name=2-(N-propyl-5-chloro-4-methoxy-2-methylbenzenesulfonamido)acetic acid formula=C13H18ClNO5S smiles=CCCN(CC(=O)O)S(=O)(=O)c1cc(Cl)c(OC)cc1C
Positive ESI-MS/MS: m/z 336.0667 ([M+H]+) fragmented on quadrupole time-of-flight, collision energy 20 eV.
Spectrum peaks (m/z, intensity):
218.9882, int 999
155.0262, int 479
72.0815, int 419
171.0211, int 211
290.0622, int 127
157.0421, int 92
183.0325, int 51
152.0381, int 47
116.0713, int 26
